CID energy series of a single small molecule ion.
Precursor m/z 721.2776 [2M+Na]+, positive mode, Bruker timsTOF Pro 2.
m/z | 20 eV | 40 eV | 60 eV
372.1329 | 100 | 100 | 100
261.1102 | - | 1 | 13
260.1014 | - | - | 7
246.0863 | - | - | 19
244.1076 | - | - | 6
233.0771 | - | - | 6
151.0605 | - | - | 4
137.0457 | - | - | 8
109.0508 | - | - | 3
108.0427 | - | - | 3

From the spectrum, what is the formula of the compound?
C17H20FN3O4
Propose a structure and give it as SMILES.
CCC(Oc1ccccc1F)C(=O)N1CC(O)CC1c1nc(C)no1
